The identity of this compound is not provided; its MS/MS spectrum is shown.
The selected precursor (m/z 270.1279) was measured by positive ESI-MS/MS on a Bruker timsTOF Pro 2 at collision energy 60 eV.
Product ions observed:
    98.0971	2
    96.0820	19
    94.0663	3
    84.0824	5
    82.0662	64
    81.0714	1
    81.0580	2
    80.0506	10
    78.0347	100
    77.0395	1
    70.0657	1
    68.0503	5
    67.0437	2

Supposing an [M+H]+ ion, M works out to 270.1279 - 1.0073 = 269.1206 Da.
19 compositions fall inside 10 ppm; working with C12H19N3O2S (+3.1 ppm; RDBE 5).
Peak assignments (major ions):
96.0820 C6H10N+, loss of C6H10N2O2S
94.0663 C6H8N+, loss of C6H12N2O2S
84.0824 C5H10N+, loss of C7H10N2O2S; tetrahydropyridinium (piperidine type)
82.0662 C5H8N+, loss of C7H12N2O2S
80.0506 C5H6N+, loss of C7H14N2O2S
78.0347 C5H4N+, loss of C7H16N2O2S
68.0503 C4H6N+, loss of C8H14N2O2S
Fragments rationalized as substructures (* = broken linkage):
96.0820 *CC1CCCN(*)C1
94.0663 *CC1CCCN(*)C1
82.0662 *C1CCCN(*)C1
80.0506 *c1cccnc1
Pretty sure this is methyl({[1-(pyridine-3-sulfonyl)piperidin-3-yl]methyl})amine, C12H19N3O2S, SMILES CNCC1CCCN(S(=O)(=O)c2cccnc2)C1.
